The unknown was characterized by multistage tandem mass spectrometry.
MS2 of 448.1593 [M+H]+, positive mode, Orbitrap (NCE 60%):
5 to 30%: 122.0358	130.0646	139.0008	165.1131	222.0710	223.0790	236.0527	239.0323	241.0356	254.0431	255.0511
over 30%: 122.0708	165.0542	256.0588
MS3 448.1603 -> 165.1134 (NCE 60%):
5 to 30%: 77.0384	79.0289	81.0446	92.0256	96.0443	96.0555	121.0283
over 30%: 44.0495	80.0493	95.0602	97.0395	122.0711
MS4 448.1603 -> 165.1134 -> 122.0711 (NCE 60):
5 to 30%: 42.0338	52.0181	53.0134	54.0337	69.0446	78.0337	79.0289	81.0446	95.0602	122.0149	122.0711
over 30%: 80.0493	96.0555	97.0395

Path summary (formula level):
C24H23FN5OS+ -(C16H10FNOS)-> C8H13N4+ -(C2H5N)-> C6H8N3+
Write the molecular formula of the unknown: C24H22FN5OS. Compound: 2-{2-[(3-FLUOROPHENYL)SULFANYL]-1H-INDOL-3-YL}-1-[4-(PYRIMIDIN-2-YL)PIPERAZIN-1-YL]ETHAN-1-ONE. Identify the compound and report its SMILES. O=C(Cc1c(Sc2cccc(F)c2)[nH]c2ccccc12)N1CCN(c2ncccn2)CC1.
